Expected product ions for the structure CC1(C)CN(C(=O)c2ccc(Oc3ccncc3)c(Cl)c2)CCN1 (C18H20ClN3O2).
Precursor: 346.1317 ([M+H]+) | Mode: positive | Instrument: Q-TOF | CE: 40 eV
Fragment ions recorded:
{"peak_mz": [204.022, 205.029, 232.016, 261.042, 275.058, 329.105, 346.132],
 "i": [20, 21, 64, 17, 26, 27, 100]}
